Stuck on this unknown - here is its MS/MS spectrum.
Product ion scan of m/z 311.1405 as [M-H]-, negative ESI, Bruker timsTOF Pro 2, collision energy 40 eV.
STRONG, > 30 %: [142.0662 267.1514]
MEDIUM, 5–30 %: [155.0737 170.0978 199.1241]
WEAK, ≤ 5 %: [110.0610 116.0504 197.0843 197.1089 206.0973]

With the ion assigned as [M-H]-, the free molecule has mass 311.1405 + 1.0073 = 312.1478.
Got 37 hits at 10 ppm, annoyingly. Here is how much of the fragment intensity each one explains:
C18H20N2O3 +1.2 ppm, 100%
C15H21FN2O4 -2.4 ppm, 98%
C12H21N6O2P +4.5 ppm, 100%
C11H17FN8O2 +6.2 ppm, 100%
C9H25N6O2PS -6.3 ppm, 99%
Equal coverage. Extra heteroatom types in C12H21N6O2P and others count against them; C18H20N2O3 stands (+1.2 ppm, RDBE 10).
Explained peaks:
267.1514 C17H19N2O-, loss of carbon dioxide (CO2)
199.1241 C13H15N2-, loss of C5H4O3
197.1089 C13H13N2-, loss of C5H6O3
170.0978 C12H12N-, loss of C6H7NO3
155.0737 C11H9N-, loss of C7H10NO3
142.0662 C10H8N-, loss of C8H11NO3
110.0610 C6H8NO-, loss of C12H11NO2
Substructures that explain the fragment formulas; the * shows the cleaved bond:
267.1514 *C1(C(=O)N2CCC(c3c[nH]c4ccccc34)CC2)CC1
199.1241 *N1CCC(c2c[nH]c3ccccc23)CC1
197.1089 *N1CCC(c2c[nH]c3ccccc23)CC1
110.0610 *C(=O)N1CCC(*)CC1
Hit: 1-[4-(1H-indol-3-yl)piperidine-1-carbonyl]cyclopropane-1-carboxylic acid, C18H20N2O3, O=C(O)C1(C(=O)N2CCC(c3c[nH]c4ccccc34)CC2)CC1
